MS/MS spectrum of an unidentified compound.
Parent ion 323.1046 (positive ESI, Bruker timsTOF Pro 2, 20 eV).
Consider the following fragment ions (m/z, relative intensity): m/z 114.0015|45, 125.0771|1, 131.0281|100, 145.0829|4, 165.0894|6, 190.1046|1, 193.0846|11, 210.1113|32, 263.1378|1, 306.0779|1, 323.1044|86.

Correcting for [M+H]+, the parent compound comes out at 323.1046 - 1.0073 = 322.0973 Da.
Candidate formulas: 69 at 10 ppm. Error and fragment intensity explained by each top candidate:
C10H18F4N2O3S -0.3 ppm, 100%
C13H17F3N2O2S +3.2 ppm, 100%
C11H14N8O2S +4.0 ppm, 100%
Fragments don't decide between C13H17F3N2O2S and C11H14N8O2S here. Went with C13H17F3N2O2S (+3.2 ppm, RDBE 5).
Product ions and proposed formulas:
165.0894 C8H12F3+, loss of C5H6N2O2S
145.0829 C8H11F2+, loss of C5H7FN2O2S
Fragments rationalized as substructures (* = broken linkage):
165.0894 *CC1CCC(C(F)(F)F)CC1
With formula C13H17F3N2O2S, the structure that explains the spectrum is O=C(CC1CCC(C(F)(F)F)CC1)NCc1csc(=O)[nH]1.
